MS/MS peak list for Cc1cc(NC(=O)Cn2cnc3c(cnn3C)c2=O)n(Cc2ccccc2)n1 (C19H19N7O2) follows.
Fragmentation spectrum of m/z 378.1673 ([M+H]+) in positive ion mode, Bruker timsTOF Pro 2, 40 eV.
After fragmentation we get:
**Tall (over 30%)** 91.0547 [C7H7+]; 163.0623 [C7H7N4O+]
**Medium (5 to 30%)** 133.0515 [C6H5N4+]; 188.1189 [C11H14N3+]; 191.0573 [C8H7N4O2+]
